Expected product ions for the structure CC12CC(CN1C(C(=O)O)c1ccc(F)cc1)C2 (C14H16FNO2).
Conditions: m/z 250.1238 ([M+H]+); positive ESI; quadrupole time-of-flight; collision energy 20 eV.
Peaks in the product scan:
"peak","M/Z","rel_int (%)"
"1","250.1246","100"
"2","204.1187","7"
"3","187.0930","2"
"4","182.0617","36"
"5","170.0618","2"
"6","153.0353","87"
"7","136.0565","2"
"8","125.0401","17"
"9","124.0566","2"
"10","98.0968","34"
"11","97.0888","6"
"12","97.0452","3"
"13","81.0702","73"
"14","79.0546","12"
CCS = 152.2
